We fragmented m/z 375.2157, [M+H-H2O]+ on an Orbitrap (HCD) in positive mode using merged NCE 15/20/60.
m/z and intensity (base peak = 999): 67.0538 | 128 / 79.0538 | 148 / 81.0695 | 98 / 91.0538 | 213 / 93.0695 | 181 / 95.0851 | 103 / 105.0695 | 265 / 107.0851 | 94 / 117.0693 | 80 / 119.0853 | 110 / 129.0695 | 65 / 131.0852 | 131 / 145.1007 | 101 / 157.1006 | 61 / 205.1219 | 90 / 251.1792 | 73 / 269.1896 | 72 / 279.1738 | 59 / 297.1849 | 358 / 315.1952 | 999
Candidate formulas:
C22H32O6 (-2.3 ppm), C18H29ClN8 (-3.5 ppm), C18H28N6O4 (+4.6 ppm); 26 CHNOPSFCl formulas within 5 ppm
Top-ranked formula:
C22H32O6
Assign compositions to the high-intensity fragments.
315.1952 C20H27O3+; 297.1849 C20H25O2+; 131.0852 C10H11+; 105.0695 C8H9+; 93.0695 C7H9+; 91.0538 C7H7+; 79.0538 C6H7+; 67.0538 C5H7+
Assign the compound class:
Lipids and lipid-like molecules > Prenol lipids
Which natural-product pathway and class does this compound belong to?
Terpenoids; Diterpenoids
Which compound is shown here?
Blinin
Structure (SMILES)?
C1(=O)C=C(CCC2(C)C(C)CCC3(COC(C)=O)C(CO)=CC(O)CC32)CO1
Which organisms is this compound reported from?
Eschenbachia blinii
